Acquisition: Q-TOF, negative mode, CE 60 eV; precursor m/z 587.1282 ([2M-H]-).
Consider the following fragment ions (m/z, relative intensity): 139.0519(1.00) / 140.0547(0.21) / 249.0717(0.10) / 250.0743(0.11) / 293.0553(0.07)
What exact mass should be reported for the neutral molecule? 294.0674
Based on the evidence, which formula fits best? C13H14N2O4S
Interpreted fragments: 139.0519 C6H7N2O2-
Identify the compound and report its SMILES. Cc1noc(C)c1C(=O)NC(CC(=O)O)c1cccs1
